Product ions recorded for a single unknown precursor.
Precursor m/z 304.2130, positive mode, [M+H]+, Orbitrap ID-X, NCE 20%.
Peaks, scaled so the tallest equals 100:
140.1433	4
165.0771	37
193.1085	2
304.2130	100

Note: [M+H]+ assumed; M = 304.2130 - 1.0073 = 303.2057 Da.
Against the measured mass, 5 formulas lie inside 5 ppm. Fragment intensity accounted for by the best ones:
C16H25N5O -0.6 ppm, 100%
C16H33NS2 +0.9 ppm, 9%
C15H29NO5 +3.8 ppm, 9%
C13H26FN5O2 -4.4 ppm, 9%
Fragment-based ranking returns C16H25N5O; error = -0.6 ppm, RDBE = 7.
So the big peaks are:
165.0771 C7H9N4O+, loss of C9H17N
140.1433 C9H18N+, loss of C7H8N4O
The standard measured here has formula C16H25N5O and structure NC(=O)c1cc(N2CCN(CC3CCCCC3)CC2)ncn1.
